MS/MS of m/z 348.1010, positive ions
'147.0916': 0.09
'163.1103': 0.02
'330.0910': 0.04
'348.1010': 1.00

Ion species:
[M+H]+
Candidate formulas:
C16H17N3O4S (-0.7 ppm), C17H10FN7O (+1.8 ppm), C17H13N7S (-4.6 ppm); 44 CHNOPSFCl formulas within 5 ppm
Formula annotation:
C16H17N3O4S
Which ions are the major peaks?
330.0910 C16H16N3O3S+, 147.0916 C9H11N2+
Tentative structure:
Cc1ncc2c(n1)CCC(NS(=O)(=O)c1cccc(C(=O)O)c1)C2
MS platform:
Orbitrap ID-X
Energy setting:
NCE 20%
